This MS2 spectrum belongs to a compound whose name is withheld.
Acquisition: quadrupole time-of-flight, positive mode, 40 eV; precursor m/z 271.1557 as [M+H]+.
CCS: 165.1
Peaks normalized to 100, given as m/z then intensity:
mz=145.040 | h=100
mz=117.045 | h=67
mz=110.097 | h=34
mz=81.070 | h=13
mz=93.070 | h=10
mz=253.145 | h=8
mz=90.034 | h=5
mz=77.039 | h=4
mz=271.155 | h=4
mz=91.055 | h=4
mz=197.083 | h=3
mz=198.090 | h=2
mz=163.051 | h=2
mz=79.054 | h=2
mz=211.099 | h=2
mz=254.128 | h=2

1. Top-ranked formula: C15H18N4O
2. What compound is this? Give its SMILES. O=C(NC12CCCC1CNC2)c1cc2cccn2cn1
